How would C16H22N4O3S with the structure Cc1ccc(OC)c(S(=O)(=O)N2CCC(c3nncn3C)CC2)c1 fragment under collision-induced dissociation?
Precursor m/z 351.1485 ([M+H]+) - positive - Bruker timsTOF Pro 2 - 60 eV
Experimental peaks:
77.0395 (181, C6H5+), 80.0505 (30, C5H6N+), 82.0661 (202, C5H8N+), 84.0565 (140, C3H6N3+), 91.0547 (579, C7H7+), 93.0710 (25, C7H9+), 97.0640 (84), 106.0416 (23, C5H4N3+), 107.0494 (31, C7H7O+), 109.0658 (25, C7H9O+), 110.0717 (999, C5H8N3+), 121.0653 (23, C8H9O+), 122.0724 (49, C6H8N3+), 124.0874 (114, C6H10N3+)
Ion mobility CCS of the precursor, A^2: 179.8
